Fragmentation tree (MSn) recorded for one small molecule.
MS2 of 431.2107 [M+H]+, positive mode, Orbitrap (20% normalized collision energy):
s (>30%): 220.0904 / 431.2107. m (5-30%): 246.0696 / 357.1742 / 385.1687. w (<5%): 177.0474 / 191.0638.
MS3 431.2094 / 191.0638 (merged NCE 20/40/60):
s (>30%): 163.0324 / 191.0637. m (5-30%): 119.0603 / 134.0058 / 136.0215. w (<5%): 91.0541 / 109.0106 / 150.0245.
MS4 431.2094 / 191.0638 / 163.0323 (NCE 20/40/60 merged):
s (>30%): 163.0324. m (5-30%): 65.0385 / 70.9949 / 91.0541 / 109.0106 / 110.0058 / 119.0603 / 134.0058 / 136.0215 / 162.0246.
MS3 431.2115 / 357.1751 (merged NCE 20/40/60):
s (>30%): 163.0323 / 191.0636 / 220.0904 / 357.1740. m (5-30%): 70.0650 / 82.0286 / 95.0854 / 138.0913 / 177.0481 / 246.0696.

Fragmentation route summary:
C22H31N4O3S+, minus C12H20N2O3 gives C10H11N2S+, minus C2H4 gives C8H7N2S+
C22H31N4O3S+, minus C3H6O2 gives C19H25N4OS+
FORMULA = C22H30N4O3S
SMILES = CCOC(=O)C1CCC(CNC(=O)N2CCCn3nc(-c4cccs4)cc3C2)CC1
